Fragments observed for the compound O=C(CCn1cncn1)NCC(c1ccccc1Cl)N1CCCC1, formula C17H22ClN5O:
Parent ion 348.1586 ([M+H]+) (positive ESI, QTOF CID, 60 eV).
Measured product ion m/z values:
<pre>
70.040 ... 9 [C2H4N3+]
72.081 ... 18 [C4H10N+]
91.054 ... 7 [C7H7+]
101.038 ... 3 [C8H5+]
102.046 ... 3 [C8H6+]
117.058 ... 4 [C8H7N+]
118.065 ... 42 [C8H8N+]
119.073 ... 46 [C8H9N+]
130.066 ... 3 [C9H8N+]
137.015 ... 9 [C8H6Cl+]
154.042 ... 100 [C8H9ClN+]
</pre>
